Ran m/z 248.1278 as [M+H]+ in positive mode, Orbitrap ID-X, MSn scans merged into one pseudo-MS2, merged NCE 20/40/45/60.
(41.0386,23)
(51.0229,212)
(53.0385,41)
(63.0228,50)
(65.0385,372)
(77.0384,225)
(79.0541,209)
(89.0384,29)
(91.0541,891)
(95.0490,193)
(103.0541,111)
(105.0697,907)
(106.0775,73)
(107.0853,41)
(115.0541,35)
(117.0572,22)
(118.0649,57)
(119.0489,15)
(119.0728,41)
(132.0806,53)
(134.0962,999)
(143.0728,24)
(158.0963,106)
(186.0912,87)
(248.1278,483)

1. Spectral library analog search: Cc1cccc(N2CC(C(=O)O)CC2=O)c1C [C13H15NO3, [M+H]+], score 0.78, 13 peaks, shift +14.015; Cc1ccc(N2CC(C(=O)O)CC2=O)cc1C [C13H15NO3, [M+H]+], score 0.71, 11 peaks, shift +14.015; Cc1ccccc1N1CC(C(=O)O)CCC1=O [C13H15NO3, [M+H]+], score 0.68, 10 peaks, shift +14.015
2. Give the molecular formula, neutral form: C14H17NO3
3. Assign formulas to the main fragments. 134.0962 C9H12N+, 105.0697 C8H9+, 103.0541 C8H7+, 95.0490 C6H7O+, 91.0541 C7H7+, 77.0384 C6H5+, 65.0385 C5H5+, 51.0229 C4H3+
4. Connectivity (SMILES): Cc1ccc(N2CC(C(=O)O)CCC2=O)cc1C
